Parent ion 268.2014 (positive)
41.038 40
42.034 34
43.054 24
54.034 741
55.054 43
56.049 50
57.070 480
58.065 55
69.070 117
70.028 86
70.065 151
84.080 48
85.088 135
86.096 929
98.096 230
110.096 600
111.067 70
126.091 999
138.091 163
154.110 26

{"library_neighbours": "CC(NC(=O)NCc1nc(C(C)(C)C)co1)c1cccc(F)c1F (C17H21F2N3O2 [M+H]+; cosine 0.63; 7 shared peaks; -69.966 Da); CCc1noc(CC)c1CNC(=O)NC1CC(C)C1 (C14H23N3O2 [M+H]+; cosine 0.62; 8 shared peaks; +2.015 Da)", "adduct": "[M+H]+", "formula": "C14H25N3O2", "fragments": "126.091 C7H12NO+, 110.096 C7H12N+, 86.096 C5H12N+, 57.070 C4H9+, 54.034 C3H4N+", "smiles": "CC(C)C(C)(NCc1nc(C(C)(C)C)co1)C(N)=O", "instrument": "Orbitrap ID-X", "collision_energy": "NCE 60"}
